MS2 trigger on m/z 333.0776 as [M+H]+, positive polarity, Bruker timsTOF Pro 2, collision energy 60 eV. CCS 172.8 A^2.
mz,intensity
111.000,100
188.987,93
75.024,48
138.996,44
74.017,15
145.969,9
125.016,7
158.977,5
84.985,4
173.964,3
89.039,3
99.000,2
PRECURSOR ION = C14H19Cl2N2O3+
FORMULA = C14H18Cl2N2O3
GROUPS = amide; methoxy; tertiary amine; benzene ring; morpholine; aryl chloride
SMILES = c1c(Cl)c(OC)cc(Cl)c1CN1CCOC(C)C1C(N)=O
NAME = (2R,3S)-4-[(2,5-dichloro-4-methoxyphenyl)methyl]-2-methylmorpholine-3-carboxamide
